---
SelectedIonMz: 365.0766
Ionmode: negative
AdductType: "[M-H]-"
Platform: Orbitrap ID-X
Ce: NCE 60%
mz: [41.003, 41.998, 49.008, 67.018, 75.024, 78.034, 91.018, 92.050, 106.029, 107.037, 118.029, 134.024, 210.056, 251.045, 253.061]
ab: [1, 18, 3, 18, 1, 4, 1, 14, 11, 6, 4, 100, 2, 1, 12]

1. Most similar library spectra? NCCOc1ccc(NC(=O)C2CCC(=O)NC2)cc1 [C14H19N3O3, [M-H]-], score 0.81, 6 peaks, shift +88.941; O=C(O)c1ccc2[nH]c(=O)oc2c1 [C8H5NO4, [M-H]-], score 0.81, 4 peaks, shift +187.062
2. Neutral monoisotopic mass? 366.0852
3. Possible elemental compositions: C13H20F5O2PS (-0.8 ppm), C9H16Cl2N10O2 (+1.1 ppm), C10H13F3N8O2S (+1.2 ppm), C19H14N2O6 (-3.6 ppm); 79 CHNOPSFCl formulas within 5 ppm
4. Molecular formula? C19H14N2O6
5. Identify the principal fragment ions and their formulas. 253.061 C14H9N2O3-, 134.024 C7H4NO2-, 118.029 C7H4NO-, 107.037 C6H5NO-, 106.029 C6H4NO-, 92.050 C6H6N-, 67.018 C4H3O-, 41.998 CNO-
6. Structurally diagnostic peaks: 41.998 = cyanate
7. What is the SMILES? O=C(Nc1ccc(O)c(C(=O)O)c1)c1cccc(NC(=O)c2ccco2)c1
